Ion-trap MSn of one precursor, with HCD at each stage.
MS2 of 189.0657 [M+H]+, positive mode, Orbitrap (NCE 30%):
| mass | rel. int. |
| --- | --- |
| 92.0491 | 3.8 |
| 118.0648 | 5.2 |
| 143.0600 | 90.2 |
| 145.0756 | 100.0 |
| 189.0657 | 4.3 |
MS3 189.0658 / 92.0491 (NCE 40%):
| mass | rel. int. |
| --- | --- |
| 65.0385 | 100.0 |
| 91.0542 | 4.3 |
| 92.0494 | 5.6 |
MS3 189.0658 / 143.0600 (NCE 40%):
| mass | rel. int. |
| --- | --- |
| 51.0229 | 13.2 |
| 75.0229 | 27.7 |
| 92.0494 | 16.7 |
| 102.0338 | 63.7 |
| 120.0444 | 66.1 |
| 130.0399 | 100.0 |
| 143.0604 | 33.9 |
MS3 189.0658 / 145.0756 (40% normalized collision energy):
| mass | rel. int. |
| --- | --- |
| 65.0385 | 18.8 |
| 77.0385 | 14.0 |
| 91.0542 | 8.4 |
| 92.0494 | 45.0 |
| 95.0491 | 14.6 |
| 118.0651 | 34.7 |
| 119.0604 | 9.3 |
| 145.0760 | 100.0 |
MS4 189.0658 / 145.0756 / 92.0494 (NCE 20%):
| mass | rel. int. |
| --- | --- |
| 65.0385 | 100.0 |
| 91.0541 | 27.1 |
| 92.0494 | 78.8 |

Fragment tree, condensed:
C10H9N2O2+, minus CH2O2 gives C9H7N2+
C10H9N2O2+, minus CO2 gives C9H9N2+, minus C3H3N gives C6H6N+
formula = C10H8N2O2
smiles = Cc1nc2ccccc2nc1C(=O)O
name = 3-methylquinoxaline-2-carboxylic acid
